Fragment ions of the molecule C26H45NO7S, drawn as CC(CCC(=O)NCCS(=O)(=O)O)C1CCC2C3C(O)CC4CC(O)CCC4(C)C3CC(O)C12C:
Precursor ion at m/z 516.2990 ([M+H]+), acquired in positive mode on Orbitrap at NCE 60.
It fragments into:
213.1642	13	C16H21+
209.1330	25
199.1482	20	C15H19+
185.1328	18	C14H17+
183.1172	16	C14H15+
171.1173	16	C13H15+
159.1169	21	C12H15+
157.1011	24	C12H13+
147.1168	12	C11H15+
145.1012	17	C11H13+
143.0855	14	C11H11+
133.1010	14	C10H13+
126.0219	100	C2H8NO3S+
119.0854	18	C9H11+
107.0853	18	C8H11+
105.0698	19	C8H9+
95.0853	17	C7H11+
93.0696	12	C7H9+
81.0697	14	C6H9+
55.0541	12	C4H7+
